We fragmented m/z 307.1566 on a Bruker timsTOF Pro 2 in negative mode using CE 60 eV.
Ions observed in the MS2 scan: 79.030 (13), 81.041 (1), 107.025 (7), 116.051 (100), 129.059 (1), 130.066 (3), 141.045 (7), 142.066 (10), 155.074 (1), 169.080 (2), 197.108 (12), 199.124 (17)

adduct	[M-H]-
formula	C18H20N4O
smiles	c1cccc2cc(C3CCCCN3C(=O)Cc3ncc[nH]3)[nH]c12
